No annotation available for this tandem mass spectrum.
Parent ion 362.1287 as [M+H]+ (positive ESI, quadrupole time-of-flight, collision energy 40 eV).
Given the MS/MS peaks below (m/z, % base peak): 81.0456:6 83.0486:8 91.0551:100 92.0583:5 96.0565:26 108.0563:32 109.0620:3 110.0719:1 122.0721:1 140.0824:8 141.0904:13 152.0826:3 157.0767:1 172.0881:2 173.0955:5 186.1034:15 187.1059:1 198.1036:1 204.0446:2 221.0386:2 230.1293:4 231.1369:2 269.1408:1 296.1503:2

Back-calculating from [M+H]+, 362.1287 - 1.0073 yields a neutral mass of 361.1214 Da.
Of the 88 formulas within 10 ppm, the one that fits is C16H19N5O3S (+1.6 ppm, RDBE 10).
The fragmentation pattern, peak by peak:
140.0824 C6H10N3O+, loss of C10H10N2O2S
108.0563 C5H6N3+, loss of C11H14N2O3S
96.0565 C4H6N3+, loss of C12H14N2O3S
91.0551 C7H7+, loss of C9H13N5O3S; benzyl/tropylium
81.0456 C4H5N2+, loss of C12H15N3O3S
Matched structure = 1-benzyl-N-[1-(2-methoxyethyl)-1H-pyrazol-3-yl]-1H-pyrazole-4-sulfonamide, C16H19N5O3S, c1(S(=O)(=O)Nc2ccn(CCOC)n2)cnn(Cc2ccccc2)c1
